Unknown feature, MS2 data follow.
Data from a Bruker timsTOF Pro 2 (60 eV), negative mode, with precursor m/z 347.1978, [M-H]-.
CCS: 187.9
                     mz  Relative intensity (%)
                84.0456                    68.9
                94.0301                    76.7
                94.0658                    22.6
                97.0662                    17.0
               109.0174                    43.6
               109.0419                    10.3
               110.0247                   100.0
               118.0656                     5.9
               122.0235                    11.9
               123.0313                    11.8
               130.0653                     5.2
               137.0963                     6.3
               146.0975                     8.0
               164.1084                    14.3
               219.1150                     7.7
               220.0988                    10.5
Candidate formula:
C19H28N2O4
Any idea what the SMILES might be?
O=C(NC1CC12CCOCC2)C1CC1C(=O)NC1CC12CCOCC2
Any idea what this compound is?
(1R,2S)-N1,N2-bis({6-oxaspiro[2.5]octan-1-yl})cyclopropane-1,2-dicarboxamide
